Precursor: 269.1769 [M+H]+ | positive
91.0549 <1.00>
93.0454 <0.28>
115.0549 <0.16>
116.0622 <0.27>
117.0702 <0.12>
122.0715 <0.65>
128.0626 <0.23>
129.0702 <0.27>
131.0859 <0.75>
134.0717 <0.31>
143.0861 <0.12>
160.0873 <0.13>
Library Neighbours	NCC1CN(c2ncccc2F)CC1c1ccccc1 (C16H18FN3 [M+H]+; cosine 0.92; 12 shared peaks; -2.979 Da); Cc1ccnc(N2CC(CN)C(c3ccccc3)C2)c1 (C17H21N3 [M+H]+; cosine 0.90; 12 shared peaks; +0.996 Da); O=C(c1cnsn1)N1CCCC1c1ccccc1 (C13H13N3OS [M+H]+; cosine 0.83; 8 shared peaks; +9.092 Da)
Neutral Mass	268.1688
Candidate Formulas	C13H21FN4O (-1.2 ppm), C16H20N4 (+3.1 ppm), C8H24N6O2S (+5.5 ppm), C12H26ClFN2O (-8.0 ppm), C13H26F2OS (+8.9 ppm); 11 CHNOPSFCl formulas within 10 ppm
Formula	C16H20N4
Fragments	131.0859 C10H11+, 122.0715 C6H8N3+, 91.0549 C7H7+
Smiles	Cc1nccnc1N1CC(CN)C(c2ccccc2)C1
Instrument	Bruker timsTOF Pro 2
Collision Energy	40 eV
Ccs	164.9
